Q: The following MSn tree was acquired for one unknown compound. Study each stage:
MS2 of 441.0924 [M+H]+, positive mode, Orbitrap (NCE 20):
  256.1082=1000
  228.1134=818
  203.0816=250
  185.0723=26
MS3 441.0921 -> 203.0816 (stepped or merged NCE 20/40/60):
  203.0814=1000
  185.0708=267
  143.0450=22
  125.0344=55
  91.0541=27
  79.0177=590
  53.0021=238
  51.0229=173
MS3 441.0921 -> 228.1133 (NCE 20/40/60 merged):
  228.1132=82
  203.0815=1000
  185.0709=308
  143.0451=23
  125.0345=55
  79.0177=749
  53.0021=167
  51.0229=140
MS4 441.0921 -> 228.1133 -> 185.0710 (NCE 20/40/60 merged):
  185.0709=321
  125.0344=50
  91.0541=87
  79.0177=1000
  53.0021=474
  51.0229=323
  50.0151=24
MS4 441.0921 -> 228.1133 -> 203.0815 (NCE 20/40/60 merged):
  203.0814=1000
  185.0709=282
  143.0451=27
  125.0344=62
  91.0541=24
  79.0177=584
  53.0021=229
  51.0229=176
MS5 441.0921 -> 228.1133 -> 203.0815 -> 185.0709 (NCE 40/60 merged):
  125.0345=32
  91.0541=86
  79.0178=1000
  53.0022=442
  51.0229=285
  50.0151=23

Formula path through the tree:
C21H22BrN4O2+ -(C10H11BrN2)-> C11H11N2O2+
C21H22BrN4O2+ -(C8H8BrNO)-> C13H14N3O+ -(C2H5N)-> C11H9N2O+
- Candidate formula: C21H21BrN4O2
- Output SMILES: c1(Cc2cc(C(=O)N(C)CC(=O)Nc3ccc(Br)cc3C)n[nH]2)ccccc1
